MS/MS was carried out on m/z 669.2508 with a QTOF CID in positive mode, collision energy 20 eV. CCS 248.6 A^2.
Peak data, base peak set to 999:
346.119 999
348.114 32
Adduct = [2M+Na]+
Formula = C15H21N3O3S
